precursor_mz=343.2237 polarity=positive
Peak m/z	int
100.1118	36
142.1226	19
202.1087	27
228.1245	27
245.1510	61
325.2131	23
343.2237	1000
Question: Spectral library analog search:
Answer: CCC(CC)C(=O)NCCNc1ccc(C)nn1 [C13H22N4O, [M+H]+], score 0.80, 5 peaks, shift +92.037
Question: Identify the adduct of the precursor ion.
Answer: [M+H]+
Question: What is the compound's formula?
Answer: C18H26N6O
Question: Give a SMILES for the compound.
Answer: n1c(C)cccc1Nc1ccc(NCCNC(=O)C(CC)CC)nn1
Question: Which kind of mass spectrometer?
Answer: Orbitrap ID-X
Question: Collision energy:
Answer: 20% (normalized)
